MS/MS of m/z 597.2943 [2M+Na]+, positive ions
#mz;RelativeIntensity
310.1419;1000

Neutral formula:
C17H21NO3
Key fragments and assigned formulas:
310.1419 C17H21NNaO3+
Instrument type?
Bruker timsTOF Pro 2
CE:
20 eV
CCS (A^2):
245.4
